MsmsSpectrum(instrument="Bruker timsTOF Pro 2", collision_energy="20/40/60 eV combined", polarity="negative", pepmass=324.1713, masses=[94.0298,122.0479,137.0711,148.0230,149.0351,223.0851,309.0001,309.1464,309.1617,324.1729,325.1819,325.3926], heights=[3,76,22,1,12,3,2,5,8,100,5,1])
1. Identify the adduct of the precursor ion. [M-H]-
2. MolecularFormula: C19H23N3O2
3. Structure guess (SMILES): COc1ccc(NC(=O)N2CC(c3ccccc3)CC2C)c(C)n1
